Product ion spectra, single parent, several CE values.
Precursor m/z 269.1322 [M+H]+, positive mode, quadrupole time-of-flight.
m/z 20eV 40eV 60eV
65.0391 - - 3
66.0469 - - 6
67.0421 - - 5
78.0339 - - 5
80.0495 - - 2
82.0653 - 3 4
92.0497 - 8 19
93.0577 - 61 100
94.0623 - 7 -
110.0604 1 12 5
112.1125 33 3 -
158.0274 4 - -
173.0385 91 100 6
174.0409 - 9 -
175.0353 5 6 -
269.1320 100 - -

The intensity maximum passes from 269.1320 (C13H21N2O2S+) at low energy to 93.0577 (C6H7N+) at high energy.
What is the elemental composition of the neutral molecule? C13H20N2O2S. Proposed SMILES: C(C)C1CCCC1NS(=O)(=O)c1ccc(C)nc1.
